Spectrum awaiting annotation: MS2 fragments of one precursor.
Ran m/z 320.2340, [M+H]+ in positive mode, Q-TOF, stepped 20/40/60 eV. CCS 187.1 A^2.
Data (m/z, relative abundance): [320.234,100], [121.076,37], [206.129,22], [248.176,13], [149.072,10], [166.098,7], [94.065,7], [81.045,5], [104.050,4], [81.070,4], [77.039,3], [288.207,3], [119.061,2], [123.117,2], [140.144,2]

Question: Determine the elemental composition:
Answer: C18H29N3O2
Question: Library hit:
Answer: N-(2,2-diethyl-3-methoxy-4-methylcyclobutyl)-5H,6H,7H,8H-imidazo[1,5-a]pyridine-7-carboxamide
Question: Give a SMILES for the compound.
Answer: CCC1(CC)C(NC(=O)C2CCn3cncc3C2)C(C)C1OC
